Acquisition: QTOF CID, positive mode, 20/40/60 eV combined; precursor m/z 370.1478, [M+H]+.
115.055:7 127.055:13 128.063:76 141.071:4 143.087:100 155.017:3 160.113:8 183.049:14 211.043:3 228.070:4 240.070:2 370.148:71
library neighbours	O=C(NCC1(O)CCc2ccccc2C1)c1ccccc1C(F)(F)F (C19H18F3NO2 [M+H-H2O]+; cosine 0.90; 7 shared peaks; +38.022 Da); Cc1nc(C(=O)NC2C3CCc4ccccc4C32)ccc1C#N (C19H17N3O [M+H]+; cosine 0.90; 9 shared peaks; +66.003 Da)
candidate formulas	C11H19ClF3N9 (+0.3 ppm), C21H23NO3S (+1.8 ppm), C17H22F2N3O2P (-3.4 ppm); 81 CHNOPSFCl formulas within 10 ppm
formula	C21H23NO3S
rdbe	11
groups	amide; sulfone; benzene ring; piperidine
smiles	N1(C(=O)Cc2cccc(S(=O)(=O)CC)c2)CC2CCC1c1ccccc12
